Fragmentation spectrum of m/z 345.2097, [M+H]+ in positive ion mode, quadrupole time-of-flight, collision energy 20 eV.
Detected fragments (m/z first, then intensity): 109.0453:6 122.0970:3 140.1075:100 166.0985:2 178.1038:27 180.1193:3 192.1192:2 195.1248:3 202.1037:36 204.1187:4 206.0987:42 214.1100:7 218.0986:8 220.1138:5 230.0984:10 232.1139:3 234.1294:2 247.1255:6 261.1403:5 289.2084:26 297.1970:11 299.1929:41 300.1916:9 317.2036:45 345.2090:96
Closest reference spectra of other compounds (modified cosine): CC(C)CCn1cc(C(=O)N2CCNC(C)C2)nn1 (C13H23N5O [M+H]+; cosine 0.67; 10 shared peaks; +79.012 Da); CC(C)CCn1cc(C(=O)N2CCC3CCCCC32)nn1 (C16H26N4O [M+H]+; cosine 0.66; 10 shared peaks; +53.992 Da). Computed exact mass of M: 344.2012. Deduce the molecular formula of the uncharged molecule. C19H25FN4O. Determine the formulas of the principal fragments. 206.0987 C12H13FNO+, 195.1248 C9H15N4O+, 178.1038 C11H13FN+, 109.0453 C7H6F+. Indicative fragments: 109.0453 = fluorobenzyl. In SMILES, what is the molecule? CC(C)CCn1cc(C(=O)N2CCCC2Cc2ccc(F)cc2)nn1.
